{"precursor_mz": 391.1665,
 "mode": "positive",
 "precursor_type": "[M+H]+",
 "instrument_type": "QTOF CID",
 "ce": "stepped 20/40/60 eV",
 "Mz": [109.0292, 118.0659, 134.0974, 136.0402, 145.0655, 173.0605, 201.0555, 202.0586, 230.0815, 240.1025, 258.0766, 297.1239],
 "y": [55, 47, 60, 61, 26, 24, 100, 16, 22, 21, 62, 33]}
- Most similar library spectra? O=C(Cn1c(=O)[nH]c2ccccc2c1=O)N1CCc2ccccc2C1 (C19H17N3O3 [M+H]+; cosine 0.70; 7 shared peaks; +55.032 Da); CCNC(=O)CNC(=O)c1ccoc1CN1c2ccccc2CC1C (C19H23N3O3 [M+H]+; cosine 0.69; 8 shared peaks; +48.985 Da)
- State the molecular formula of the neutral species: C23H22N2O4
- Structure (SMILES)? O=C(NCC(=O)N1CCCc2ccccc21)c1occc1COc1ccccc1
